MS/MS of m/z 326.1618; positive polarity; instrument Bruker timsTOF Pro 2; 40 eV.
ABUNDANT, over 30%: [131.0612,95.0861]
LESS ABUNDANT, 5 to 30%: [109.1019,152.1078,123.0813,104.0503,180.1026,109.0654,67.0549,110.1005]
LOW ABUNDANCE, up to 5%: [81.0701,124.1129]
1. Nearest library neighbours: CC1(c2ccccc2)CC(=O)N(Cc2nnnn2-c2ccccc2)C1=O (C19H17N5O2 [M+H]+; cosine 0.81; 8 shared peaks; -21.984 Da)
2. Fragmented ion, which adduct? [M+H]+
3. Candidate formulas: C11H25Cl2N7 (-1.0 ppm), C9H21ClFN9O (+1.1 ppm), C17H19N5O2 (+2.0 ppm); 31 CHNOPSFCl formulas within 10 ppm
4. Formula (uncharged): C17H19N5O2
5. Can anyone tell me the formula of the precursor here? C17H20N5O2+
6. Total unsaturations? 11
7. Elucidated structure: O=C1CC2(CCCCC2)C(=O)N1Cc1nnnn1-c1ccccc1
